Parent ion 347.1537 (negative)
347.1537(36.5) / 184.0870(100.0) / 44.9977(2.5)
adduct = [M-H]-
formula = C17H24N4O2S
smiles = CCCCS(=O)(=O)NCCn1nc(-c2ccccn2)cc1C1CC1
instrument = Orbitrap ID-X
collision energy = stepped or merged NCE 20/30/60
